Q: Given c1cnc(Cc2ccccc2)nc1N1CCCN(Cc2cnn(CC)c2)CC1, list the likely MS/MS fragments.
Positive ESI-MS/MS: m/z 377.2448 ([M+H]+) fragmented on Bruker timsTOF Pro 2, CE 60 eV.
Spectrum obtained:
mz <- c(240.149, 212.118, 198.103, 185.107, 171.093, 170.084, 169.076, 109.077, 95.060, 91.055, 81.045)
intensity <- c(5, 17, 32, 6, 19, 5, 9, 100, 3, 5, 98)
annotation <- c("C15H18N3+", "C13H14N3+", "C12H12N3+", NA, "C11H11N2+", "C11H10N2+", "C11H9N2+", "C6H9N2+", "C5H7N2+", "C7H7+", "C4H5N2+")
